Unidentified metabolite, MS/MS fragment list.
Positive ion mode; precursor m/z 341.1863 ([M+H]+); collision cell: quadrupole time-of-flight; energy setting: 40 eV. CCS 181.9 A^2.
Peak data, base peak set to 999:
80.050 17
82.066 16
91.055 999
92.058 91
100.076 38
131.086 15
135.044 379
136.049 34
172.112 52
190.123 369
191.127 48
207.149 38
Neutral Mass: 340.1787
Precursor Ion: C20H25N2O3+
Fragments: 190.123 C12H16NO+, 135.044 C8H7O2+, 91.055 C7H7+
Diagnostic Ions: 91.055 = benzyl/tropylium
Formula: C20H24N2O3
Rdbe: 10
Groups: amide; phenol; alcohol; tertiary amine; benzene ring; pyrrolidine
Smiles: Cc1ccc(C(=O)NCC2CC(O)CN2Cc2ccccc2)c(O)c1
